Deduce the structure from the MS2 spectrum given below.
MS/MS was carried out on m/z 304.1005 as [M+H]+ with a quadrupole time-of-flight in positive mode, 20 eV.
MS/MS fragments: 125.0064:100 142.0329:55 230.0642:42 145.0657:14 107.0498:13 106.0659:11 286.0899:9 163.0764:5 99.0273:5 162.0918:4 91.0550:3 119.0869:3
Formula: C16H17NO3S
Smiles: N(C(=O)c1cscc1C)C(c1ccccc1)C(C)C(=O)O
